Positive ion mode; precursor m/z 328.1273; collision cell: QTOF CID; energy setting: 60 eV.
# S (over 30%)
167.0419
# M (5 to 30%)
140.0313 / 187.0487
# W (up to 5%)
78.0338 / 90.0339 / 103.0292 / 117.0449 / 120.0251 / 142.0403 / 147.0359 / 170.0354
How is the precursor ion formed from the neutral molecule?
[M+H]+
Predicted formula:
C15H16F3N3O2
Structure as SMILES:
O=C(NC1CCC(O)CC1)c1c(C(F)(F)F)nc2ccccn12
